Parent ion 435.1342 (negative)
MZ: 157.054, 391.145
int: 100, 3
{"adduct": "[M-H]-", "formula": "C22H21ClN6O2", "groups": "carboxylic acid; benzene ring; imidazole; aryl chloride", "name": "Losartan carboxylic acid", "smiles": "c1(CCCC)nc(Cl)c(C(=O)O)n1Cc1ccc(-c2ccccc2-c2nn[nH]n2)cc1", "instrument": "Orbitrap ID-X", "collision_energy": "NCE 30%"}
